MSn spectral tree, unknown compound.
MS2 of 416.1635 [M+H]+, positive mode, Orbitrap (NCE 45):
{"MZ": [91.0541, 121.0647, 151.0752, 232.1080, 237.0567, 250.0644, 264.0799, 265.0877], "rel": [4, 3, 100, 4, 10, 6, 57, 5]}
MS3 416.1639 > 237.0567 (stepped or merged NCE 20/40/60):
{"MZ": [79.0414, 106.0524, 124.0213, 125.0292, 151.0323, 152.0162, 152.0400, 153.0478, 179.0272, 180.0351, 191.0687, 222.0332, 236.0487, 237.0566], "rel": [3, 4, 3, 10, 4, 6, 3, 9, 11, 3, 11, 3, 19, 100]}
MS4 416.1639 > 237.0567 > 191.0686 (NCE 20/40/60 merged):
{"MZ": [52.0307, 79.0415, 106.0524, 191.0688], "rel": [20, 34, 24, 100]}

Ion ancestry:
C21H26N3O4S+ -(C11H15O2)-> C10H11N3O2S+ -(CH2S)-> C9H9N3O2+
Formula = C21H25N3O4S
Smiles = CCCc1cnc2c(c1SCc1cc(OC)cc(OC)c1)c(=O)n(C)c(=O)n2C
